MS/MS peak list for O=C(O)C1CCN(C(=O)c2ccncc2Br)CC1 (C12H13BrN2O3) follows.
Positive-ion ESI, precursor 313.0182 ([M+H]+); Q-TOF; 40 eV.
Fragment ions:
peak_list = {79.041: 0.085, 82.065: 0.181, 128.071: 0.107, 157.960: 1.000, 187.087: 0.116, 233.093: 0.066, 313.017: 0.074}
